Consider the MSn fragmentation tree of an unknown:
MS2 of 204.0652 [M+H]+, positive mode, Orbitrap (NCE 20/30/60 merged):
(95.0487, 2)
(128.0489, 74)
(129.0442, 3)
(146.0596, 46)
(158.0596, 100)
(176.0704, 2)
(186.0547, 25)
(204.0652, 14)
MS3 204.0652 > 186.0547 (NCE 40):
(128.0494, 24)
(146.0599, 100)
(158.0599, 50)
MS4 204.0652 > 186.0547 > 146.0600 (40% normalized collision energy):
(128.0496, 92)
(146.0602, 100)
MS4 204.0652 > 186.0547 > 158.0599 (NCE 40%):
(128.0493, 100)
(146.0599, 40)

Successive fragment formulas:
C11H10NO3+ -(H2O)-> C11H8NO2+ -(C2O)-> C9H8NO+
C11H10NO3+ -(H2O)-> C11H8NO2+ -(CO)-> C10H8NO+
FORMULA	C11H9NO3
SMILES	O=C(O)Cn1ccc2ccccc2c1=O
NAME	2-(1-OXOISOQUINOLIN-2(1H)-YL)ACETIC ACID
